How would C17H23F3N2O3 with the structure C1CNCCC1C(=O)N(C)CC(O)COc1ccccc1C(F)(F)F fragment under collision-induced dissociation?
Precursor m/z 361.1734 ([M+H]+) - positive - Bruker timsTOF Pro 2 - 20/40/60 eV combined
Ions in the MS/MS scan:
**large, 30-100%** 361.1741 / 250.1055 / 112.0761 / 84.0807
**medium, 5-30%** 210.0929 / 94.0654 / 147.0444
**small, 0-5%** 190.0863
